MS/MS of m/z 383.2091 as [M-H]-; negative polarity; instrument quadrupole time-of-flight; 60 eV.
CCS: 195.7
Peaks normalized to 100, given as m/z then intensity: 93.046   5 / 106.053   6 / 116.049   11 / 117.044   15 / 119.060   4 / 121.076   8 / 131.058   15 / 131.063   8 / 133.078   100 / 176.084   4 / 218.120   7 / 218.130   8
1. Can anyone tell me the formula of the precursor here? C21H27N4O3-
2. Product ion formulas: 218.130 C12H16N3O-, 218.120 C13H16NO2-, 133.078 C8H9N2-, 131.063 C8H7N2-, 121.076 C7H9N2-, 117.044 C7H5N2-, 116.049 C8H6N-, 93.046 C5H5N2-
3. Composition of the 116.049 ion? C8H6N-
4. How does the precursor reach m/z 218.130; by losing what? C9H11NO2
5. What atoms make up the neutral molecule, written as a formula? C21H28N4O3
6. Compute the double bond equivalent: 10
7. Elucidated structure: COCc1ccc(C(=O)NCC2CCn3ncc(C(=O)NC(C)C)c3C2)cc1
